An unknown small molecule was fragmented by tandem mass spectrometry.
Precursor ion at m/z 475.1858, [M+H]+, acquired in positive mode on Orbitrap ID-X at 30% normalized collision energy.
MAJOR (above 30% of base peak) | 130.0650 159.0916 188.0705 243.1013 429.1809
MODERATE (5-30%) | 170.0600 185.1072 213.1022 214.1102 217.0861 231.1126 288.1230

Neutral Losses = CH2O2 (formic acid (or H2O + CO)) to 429.1809
Formula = C27H26N2O6
Smiles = CC(Oc1ccc2c3c(c(=O)oc2c1)CCCC3)C(=O)NC(Cc1c[nH]c2ccccc12)C(=O)O
